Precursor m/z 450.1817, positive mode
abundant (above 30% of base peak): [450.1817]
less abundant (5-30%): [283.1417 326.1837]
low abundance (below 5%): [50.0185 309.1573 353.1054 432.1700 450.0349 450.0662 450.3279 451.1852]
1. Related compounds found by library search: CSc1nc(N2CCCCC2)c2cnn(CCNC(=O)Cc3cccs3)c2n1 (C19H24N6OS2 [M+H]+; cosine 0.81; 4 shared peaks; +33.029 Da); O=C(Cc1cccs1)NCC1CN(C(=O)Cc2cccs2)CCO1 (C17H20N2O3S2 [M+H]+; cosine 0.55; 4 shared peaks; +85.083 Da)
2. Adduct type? [M+H]+
3. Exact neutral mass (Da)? 449.1746
4. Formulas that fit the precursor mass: C20H25ClFN7O2 (+0.4 ppm), C21H23N9OS (-0.5 ppm), C17H29Cl2F4N5 (+1.8 ppm); 100 CHNOPSFCl formulas within 5 ppm
5. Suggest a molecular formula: C21H23N9OS
6. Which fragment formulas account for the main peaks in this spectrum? 326.1837 C15H20N9+, 283.1417 C13H15N8+
7. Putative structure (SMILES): O=C(Cc1cccs1)NCCn1ncc2c(N3CCN(c4ncccn4)CC3)ncnc21
8. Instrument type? Orbitrap ID-X
9. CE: NCE 20
